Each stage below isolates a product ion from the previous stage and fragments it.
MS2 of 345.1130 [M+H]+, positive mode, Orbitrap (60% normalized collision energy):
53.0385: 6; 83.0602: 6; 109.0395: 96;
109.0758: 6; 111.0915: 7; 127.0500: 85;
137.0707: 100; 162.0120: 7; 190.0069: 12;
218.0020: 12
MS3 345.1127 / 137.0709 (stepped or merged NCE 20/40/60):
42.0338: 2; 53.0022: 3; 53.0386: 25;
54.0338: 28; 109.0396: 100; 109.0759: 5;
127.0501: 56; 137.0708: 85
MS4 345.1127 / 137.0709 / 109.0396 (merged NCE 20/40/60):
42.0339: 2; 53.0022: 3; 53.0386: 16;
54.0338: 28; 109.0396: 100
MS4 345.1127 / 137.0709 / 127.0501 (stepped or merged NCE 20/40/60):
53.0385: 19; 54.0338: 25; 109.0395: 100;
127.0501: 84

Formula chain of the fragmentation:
C15H17N6O2S+, minus C8H8N4OS gives C7H9N2O+, minus C2H4 gives C5H5N2O+
Molecular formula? C15H16N6O2S. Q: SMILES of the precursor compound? c1(C)cc(C(=O)Nc2nc(-c3c[nH]c(C(N)=O)c3)cs2)n(CC)n1.
